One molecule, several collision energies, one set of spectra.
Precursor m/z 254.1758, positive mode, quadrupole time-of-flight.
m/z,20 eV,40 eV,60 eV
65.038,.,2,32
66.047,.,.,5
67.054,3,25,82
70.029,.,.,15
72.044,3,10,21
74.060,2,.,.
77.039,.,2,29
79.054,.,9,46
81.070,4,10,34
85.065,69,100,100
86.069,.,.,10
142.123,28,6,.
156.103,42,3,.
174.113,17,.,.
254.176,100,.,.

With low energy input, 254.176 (C14H24NO3+) is the prominent product ion; with high energy input, 85.065 (C5H9O+) is.
1. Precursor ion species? [M+H]+
2. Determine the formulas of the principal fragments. 174.113 C8H16NO3+; 156.103 C8H14NO2+; 142.123 C8H16NO+; 85.065 C5H9O+; 81.070 C6H9+; 79.054 C6H7+; 77.039 C6H5+; 72.044 C3H6NO+
3. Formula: C14H23NO3
4. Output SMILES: O=C(C1CCCCO1)N1CCOCC1C1CCC1
